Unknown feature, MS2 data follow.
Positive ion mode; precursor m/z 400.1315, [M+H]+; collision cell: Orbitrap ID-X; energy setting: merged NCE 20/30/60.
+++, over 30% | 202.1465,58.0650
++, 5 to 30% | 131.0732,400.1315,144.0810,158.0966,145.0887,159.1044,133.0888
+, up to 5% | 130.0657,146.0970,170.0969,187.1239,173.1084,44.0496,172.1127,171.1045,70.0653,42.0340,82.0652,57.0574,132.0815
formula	C18H20F3N3O2S
smiles	Cc1ccc2c(c1)C1CN(C)CCC1N2S(=O)(=O)c1c[nH]c(C(F)(F)F)c1
